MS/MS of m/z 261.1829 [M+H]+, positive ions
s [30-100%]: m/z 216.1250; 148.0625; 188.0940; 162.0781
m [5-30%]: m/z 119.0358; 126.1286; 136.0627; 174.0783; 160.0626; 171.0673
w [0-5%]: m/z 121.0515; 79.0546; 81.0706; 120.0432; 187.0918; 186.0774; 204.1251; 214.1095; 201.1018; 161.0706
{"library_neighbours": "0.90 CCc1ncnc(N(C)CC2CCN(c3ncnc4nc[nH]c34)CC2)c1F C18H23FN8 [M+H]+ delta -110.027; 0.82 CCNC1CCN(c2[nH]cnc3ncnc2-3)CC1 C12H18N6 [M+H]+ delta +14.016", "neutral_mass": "260.1749", "candidate_formulas": "C15H23F3 (+1.7 ppm), C13H20N6 (+2.6 ppm), C12H25ClN4 (-4.4 ppm), C17H24O2 (-7.7 ppm), C12H24N2O4 (+7.7 ppm); 6 CHNOPSFCl formulas within 10 ppm", "formula": "C13H20N6", "neutral_losses": "C2H7N (dimethylamine or ethylamine) to 216.1250", "groups": "tertiary amine, piperidine, pyrazole, pyrimidine", "smiles": "CN(C)CC1CCN(c2ncnc3[nH]ncc23)CC1", "name": "dimethyl[(1-{1H-pyrazolo[3,4-d]pyrimidin-4-yl}piperidin-4-yl)methyl]amine", "instrument": "Bruker timsTOF Pro 2", "collision_energy": "40 eV", "ccs": "163.7"}
